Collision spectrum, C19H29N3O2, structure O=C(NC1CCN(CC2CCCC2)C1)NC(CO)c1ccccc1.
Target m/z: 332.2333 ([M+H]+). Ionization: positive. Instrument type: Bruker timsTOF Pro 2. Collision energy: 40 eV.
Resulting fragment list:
strong (>30%): 70.0651 152.1436 169.1704 195.1498
medium (5-30%): 83.0854 84.0806 85.0392 103.0546 113.0714 121.0650
weak (<5%): 79.0540 87.0917 112.1122 141.1385 167.1178 332.2332
